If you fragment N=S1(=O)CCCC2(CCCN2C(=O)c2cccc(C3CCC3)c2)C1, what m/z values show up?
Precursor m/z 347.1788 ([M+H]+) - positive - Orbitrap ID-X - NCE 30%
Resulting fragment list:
strong (>30%): 282.1855 [C19H24NO+]
medium (5-30%): 158.0726 [C11H10O+] 159.0805 [C11H11O+] 213.1150 [C14H15NO+] 213.1516 [C15H19N+] 240.1385 [C16H18NO+] 241.1463 [C16H19NO+] 254.1543 [C17H20NO+] 255.1619 [C17H21NO+] 347.1788 [C19H27N2O2S+]
weak (<5%): 110.0964 [C7H12N+] 137.0340 212.1073 [C14H14NO+] 254.1902 [C18H24N+] 283.1933 [C19H25NO+]
